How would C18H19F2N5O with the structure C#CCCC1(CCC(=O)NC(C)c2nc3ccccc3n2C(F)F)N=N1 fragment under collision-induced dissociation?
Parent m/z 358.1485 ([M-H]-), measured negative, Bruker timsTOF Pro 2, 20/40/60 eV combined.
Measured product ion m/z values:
160.088 | 100% C9H10N3-; 280.146 | 29% C17H18N3O-; 117.046 | 21% C7H5N2-; 143.062 | 17%; 308.152 | 5% C17H18N5O-; 240.114 | 2%
CCS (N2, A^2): 193.6
